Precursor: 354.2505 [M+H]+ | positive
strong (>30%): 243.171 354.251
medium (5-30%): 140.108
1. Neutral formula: C17H31N5O3
2. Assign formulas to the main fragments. 243.171 C12H23N2O3+, 140.108 C8H14NO+
3. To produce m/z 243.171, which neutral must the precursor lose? C5H9N3
4. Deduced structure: CCc1nnc(CN2CC(COCC(=O)N(C)C)OC(C)(C)C2)n1C
5. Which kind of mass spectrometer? Bruker timsTOF Pro 2
6. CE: 20 eV
7. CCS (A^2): 186.8
